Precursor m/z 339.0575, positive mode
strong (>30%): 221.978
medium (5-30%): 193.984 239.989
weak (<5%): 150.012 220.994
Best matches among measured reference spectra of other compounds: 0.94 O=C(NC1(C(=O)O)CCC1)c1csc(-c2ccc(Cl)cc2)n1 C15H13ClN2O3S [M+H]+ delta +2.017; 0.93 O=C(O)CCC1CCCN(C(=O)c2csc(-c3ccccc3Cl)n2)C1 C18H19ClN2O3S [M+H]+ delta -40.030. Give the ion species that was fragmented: [M+H]+. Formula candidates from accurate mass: C23H11ClO (+1.1 ppm), C10H12F2N4O5S (+1.7 ppm), C15H15ClN2O3S (+3.1 ppm), C11H13F3N4OS2 (+5.7 ppm), C15H12ClFN2O4 (+9.6 ppm); 125 CHNOPSFCl formulas within 10 ppm. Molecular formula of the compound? C15H15ClN2O3S. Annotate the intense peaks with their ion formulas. 221.978 C10H5ClNOS+; 220.994 C10H6ClN2S+; 193.984 C9H5ClNS+. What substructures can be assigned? carboxylic acid, amide, benzene ring, thiazole, aryl chloride. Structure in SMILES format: CCC(C)(NC(=O)c1csc(-c2ccccc2Cl)n1)C(=O)O. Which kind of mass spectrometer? Bruker timsTOF Pro 2. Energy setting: 40 eV. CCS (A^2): 177.7.
